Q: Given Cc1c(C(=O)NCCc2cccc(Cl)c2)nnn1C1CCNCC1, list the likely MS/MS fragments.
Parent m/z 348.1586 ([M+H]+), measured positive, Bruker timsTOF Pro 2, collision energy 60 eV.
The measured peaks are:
high, > 30 %: 82.066 [C5H8N+]; 84.082 [C5H10N+]; 103.055 [C8H7+]; 108.082; 136.076; 139.032 [C8H8Cl+] | mid, 5–30 %: 77.040 [C6H5+]; 93.058
